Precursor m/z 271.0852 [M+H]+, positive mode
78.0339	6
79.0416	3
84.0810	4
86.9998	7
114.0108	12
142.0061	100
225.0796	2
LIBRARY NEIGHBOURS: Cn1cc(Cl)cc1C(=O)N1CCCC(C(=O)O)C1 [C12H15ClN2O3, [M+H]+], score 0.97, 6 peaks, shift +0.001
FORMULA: C12H15ClN2O3
FRAGMENTS: 142.0061 C6H5ClNO+, 114.0108 C5H5ClN+, 84.0810 C5H10N+, 78.0339 C5H4N+
DIAGNOSTIC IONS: 84.0810 = tetrahydropyridinium (piperidine type)
GROUPS: carboxylic acid; amide; piperidine; aryl chloride
SMILES: O=C(O)C1CCCCN1C(=O)c1cc(Cl)cn1C
INSTRUMENT: Bruker timsTOF Pro 2
COLLISION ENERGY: stepped 20/40/60 eV
CCS: 157.7
